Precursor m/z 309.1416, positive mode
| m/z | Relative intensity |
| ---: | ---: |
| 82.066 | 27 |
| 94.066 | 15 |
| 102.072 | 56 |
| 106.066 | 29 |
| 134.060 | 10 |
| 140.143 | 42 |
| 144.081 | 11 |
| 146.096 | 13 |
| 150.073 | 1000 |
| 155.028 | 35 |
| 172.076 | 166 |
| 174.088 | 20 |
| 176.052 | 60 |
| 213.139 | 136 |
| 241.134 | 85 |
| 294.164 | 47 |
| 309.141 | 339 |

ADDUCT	[M+H]+
FORMULA	C16H18F2N2O2
SMILES	Cc1ccc(-c2cc(CN3CCC(OC(F)F)C3)on2)cc1
INSTRUMENT	Bruker timsTOF Pro 2
COLLISION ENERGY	20 eV
CCS	177.9
